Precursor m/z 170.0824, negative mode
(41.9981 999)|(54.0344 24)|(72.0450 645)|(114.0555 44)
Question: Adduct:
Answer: [M-H]-
Question: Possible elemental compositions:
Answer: C8H13NO3 (+0.8 ppm)
Question: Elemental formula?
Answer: C8H13NO3
Question: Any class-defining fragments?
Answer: 41.9981 = cyanate
Question: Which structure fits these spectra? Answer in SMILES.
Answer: CCC(=O)N1CCC(C(=O)O)C1
Question: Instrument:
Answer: Orbitrap ID-X
Question: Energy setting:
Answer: NCE 60
